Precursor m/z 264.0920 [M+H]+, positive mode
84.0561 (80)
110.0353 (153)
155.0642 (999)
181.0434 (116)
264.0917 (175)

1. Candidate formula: C11H13N5OS
2. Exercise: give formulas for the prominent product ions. 181.0434 C8H9N2OS+, 155.0642 C7H11N2S+, 110.0353 C4H4N3O+
3. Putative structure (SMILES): O=C(Nc1ccn[nH]1)Nc1nc2c(s1)CCCC2
4. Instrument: Bruker timsTOF Pro 2
5. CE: 20 eV
6. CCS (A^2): 158.2
